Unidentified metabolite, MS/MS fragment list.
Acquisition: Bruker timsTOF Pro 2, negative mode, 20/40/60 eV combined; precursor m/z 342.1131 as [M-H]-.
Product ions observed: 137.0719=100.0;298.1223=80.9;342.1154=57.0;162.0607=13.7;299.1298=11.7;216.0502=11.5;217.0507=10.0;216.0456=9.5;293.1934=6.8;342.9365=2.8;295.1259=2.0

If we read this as [M-H]-, the neutral should be 342.1131 + 1.0073 = 343.1204 Da.
Elemental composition C14H21N3O5S (+0.5 ppm, RDBE 6), picked from 68 formulas within 10 ppm.
Subformula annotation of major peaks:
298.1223 C13H20N3O3S-, loss of carbon dioxide (CO2)
216.0456 C7H10N3O3S-, loss of C7H10O2
162.0607 C6H12NO2S-, loss of C8H8N2O3
137.0719 C7H9N2O-, loss of C7H11NO4S
Which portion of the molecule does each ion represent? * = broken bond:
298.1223 *C1CCN(S(=O)(=O)c2cnn(C3CCOC3)c2)C1CC
216.0456 *N(*)S(=O)(=O)c1cnn(C2CCOC2)c1
162.0607 *C1CCN(S(*)(=O)=O)C1CC
137.0719 *c1cnn(C2CCOC2)c1
The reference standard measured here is 2-ethyl-1-{[1-(oxolan-3-yl)-1H-pyrazol-4-yl]sulfonyl}pyrrolidine-3-carboxylic acid, C14H21N3O5S, CCC1C(C(=O)O)CCN1S(=O)(=O)c1cnn(C2CCOC2)c1.
